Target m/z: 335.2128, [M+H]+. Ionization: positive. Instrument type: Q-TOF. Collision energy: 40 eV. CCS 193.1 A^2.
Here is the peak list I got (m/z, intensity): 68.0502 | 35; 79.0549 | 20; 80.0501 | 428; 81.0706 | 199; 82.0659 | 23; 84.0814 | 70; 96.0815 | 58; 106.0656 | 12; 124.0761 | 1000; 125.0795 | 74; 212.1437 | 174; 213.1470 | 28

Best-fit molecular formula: C22H26N2O. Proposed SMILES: O=C(C1CC2CCC1N2)N1CCC(c2cccc3ccccc23)CC1.
